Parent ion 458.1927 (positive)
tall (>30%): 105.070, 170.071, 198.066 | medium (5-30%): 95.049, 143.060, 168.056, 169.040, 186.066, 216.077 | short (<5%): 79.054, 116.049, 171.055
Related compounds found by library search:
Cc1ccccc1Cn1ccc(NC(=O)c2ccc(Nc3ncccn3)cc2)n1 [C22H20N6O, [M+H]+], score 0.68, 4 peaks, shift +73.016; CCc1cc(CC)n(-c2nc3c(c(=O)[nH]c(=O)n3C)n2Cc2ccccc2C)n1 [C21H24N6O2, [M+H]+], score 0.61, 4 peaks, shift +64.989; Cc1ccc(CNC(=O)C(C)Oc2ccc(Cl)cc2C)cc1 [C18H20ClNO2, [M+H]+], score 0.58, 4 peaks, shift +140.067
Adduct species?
[M+H]+
Possible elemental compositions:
C23H33ClFNO3S (+0.1 ppm), C16H33ClFN7OS2 (-1.4 ppm), C24H23N7O3 (-1.8 ppm), C23H27F4NO4 (-4.8 ppm); 97 CHNOPSFCl formulas within 5 ppm
Determine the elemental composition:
C24H23N7O3
Deduced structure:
c1ccc(CN2CCCC2=O)c(CNC(=O)Cn2cnc3c(nnn3-c3ccccc3)c2=O)c1
Instrument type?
Orbitrap ID-X
Which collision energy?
NCE 60%
